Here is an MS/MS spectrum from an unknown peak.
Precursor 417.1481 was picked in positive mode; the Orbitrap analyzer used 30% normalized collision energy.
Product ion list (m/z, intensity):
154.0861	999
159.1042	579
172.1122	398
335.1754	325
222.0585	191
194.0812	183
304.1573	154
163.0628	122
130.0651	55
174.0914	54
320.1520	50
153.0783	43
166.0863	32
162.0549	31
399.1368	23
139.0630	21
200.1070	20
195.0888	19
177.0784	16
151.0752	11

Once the [M+H]+ adduct is accounted for, M = 417.1481 - 1.0073 = 416.1408 Da.
How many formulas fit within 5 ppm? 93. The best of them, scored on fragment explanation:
C19H18F2N6O3 -0.1 ppm, 90%
C12H26FN6O5PS +0.3 ppm, 96%
C21H24N2O5S +0.6 ppm, 100%
C14H24N8O3S2 -1.1 ppm, 95%
C21H22ClFN4O2 -1.7 ppm, 99%
The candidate C21H24N2O5S wins on explained fragment intensity; error +0.6 ppm, RDBE 11.
Candidate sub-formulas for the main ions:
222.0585 C11H12NO2S+, loss of C10H13NO3
194.0812 C10H12NO3+, loss of C11H13NO2S
166.0863 C9H12NO2+, loss of C12H13NO3S
163.0628 C9H9NO2+, loss of C12H16NO3S
162.0549 C9H8NO2+, loss of C12H17NO3S
159.1042 C11H13N+, loss of C10H12NO5S
154.0861 C8H12NO2+, loss of C13H13NO3S
153.0783 C8H11NO2+, loss of C13H14NO3S
130.0651 C9H8N+, loss of C12H17NO5S
Taken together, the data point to CCCn1cc(S(=O)(=O)CC(=O)Nc2ccc(OC)cc2OC)c2ccccc21 (C21H24N2O5S).
